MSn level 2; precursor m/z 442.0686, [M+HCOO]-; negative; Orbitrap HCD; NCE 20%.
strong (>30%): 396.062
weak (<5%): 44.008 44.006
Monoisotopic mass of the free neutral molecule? 397.0708. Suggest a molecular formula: C17H14F3N3O3S. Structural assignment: COc1ccc(-c2cc(C(F)F)nn2-c2ccc(S(N)(=O)=O)cc2)cc1F. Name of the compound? Deracoxib.
